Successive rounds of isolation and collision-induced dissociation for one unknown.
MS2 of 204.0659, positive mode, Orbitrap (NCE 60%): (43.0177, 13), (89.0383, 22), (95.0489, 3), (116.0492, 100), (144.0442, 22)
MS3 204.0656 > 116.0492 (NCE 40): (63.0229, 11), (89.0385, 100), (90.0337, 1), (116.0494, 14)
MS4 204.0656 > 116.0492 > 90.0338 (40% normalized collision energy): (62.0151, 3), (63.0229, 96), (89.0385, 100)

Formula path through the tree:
C11H10NO3+ -(C3H4O3)-> C8H6N+ -(C2H2)-> C6H4N+
Q: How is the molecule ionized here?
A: [M+H]+
Q: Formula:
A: C11H9NO3
Q: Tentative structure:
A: Cc1oc(-c2ccccc2)nc1C(=O)O
